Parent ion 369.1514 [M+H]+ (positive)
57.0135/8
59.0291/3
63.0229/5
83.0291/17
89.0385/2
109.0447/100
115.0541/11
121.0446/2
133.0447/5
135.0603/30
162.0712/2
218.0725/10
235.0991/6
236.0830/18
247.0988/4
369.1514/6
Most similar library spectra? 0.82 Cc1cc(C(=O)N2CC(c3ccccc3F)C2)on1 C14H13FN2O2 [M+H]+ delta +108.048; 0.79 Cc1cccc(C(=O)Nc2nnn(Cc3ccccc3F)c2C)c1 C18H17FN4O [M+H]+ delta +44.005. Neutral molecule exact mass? 368.1449. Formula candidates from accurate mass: C20H18F2N4O (-2.0 ppm), C11H21FN6O7 (-3.9 ppm), C22H21FO4 (+4.7 ppm); 44 CHNOPSFCl formulas within 5 ppm. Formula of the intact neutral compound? C20H18F2N4O. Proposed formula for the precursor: C20H19F2N4O+. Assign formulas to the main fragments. 236.0830 C14H10N3O+, 135.0603 C9H8F+, 109.0447 C7H6F+. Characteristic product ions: 109.0447 = fluorobenzyl. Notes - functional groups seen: amide, benzene ring, aryl fluoride. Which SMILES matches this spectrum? Cc1c(C(=O)NC2CC2c2cccc(F)c2)nnn1Cc1ccc(F)cc1. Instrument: Orbitrap ID-X, MSn scans merged into one pseudo-MS2. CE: NCE 15/20/40/60 merged.
